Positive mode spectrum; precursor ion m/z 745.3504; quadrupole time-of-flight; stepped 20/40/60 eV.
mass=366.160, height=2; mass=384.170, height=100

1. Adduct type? [2M+Na]+
2. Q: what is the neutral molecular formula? C19H24FN3O3
